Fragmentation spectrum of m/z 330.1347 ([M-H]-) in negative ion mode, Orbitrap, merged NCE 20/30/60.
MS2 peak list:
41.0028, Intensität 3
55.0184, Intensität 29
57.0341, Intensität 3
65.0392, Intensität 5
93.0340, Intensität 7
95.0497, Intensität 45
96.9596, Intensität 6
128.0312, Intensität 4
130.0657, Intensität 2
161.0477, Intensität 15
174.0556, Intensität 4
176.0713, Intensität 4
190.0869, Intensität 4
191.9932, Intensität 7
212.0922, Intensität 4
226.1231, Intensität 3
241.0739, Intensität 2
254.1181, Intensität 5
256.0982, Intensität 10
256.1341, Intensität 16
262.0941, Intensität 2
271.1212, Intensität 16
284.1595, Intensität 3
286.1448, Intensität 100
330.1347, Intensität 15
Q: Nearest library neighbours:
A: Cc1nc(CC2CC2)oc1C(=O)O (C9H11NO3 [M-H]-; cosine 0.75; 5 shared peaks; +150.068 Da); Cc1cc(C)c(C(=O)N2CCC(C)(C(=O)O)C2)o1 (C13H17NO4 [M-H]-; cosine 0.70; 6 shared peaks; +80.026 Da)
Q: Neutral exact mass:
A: 331.1420
Q: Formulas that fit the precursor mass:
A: C18H21NO5 (0.0 ppm), C11H18F5N5O (-3.5 ppm), C13H21F4NO4 (+3.9 ppm); 22 CHNOPSFCl formulas within 5 ppm
Q: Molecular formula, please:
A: C18H21NO5
Q: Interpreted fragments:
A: 286.1448 C17H20NO3-; 271.1212 C16H17NO3-; 256.1341 C16H18NO2-; 161.0477 C9H7NO2-; 95.0497 C6H7O-
Q: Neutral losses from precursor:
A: CO2 (carbon dioxide) to 286.1448
Q: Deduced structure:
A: COc1cc2c(cc1OC)CN(C(C)c1ccc(C(=O)O)o1)CC2
